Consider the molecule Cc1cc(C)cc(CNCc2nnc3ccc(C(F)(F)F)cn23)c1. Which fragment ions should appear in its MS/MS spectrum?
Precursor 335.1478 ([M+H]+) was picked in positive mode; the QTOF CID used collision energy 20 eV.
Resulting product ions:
119.086:34[C9H11+] 148.113:27[C10H14N+] 188.044:100[C7H5F3N3+] 335.148:38[C17H18F3N4+]
